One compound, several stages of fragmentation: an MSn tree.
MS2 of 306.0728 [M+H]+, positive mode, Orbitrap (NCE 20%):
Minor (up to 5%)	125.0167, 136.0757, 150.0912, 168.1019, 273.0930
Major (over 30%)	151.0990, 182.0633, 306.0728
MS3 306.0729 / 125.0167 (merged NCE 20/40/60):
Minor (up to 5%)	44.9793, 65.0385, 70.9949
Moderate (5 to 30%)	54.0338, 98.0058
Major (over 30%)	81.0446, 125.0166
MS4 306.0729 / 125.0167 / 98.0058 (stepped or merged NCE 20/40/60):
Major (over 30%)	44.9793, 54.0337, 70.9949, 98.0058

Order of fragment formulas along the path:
C14H16N3OS2+, minus C9H11NOS gives C5H5N2S+, minus CHN gives C4H4NS+
Suggest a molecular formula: C14H15N3OS2. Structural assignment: COc1c(C)cnc(CSc2nc3sccc3[nH]2)c1C.
